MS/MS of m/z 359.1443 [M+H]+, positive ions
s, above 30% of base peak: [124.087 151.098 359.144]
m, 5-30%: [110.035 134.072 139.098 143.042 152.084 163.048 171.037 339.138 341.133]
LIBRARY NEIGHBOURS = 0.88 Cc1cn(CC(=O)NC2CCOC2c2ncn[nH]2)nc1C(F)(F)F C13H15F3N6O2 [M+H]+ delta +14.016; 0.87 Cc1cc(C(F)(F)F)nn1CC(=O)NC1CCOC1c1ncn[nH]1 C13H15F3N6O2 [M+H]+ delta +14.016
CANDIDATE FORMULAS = C16H20F6O2 (+0.8 ppm), C14H17F3N6O2 (+1.4 ppm), C14H25F2O6P (+3.7 ppm); 91 CHNOPSFCl formulas within 10 ppm
FORMULA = C14H17F3N6O2
NEUTRAL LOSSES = FH (hydrogen fluoride) to 339.138
SMILES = Cc1n[nH]c(C2OCCC2NC(=O)Cn2cc(C)c(C(F)(F)F)n2)n1
INSTRUMENT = Bruker timsTOF Pro 2
COLLISION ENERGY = 20/40/60 eV combined
CCS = 171.4
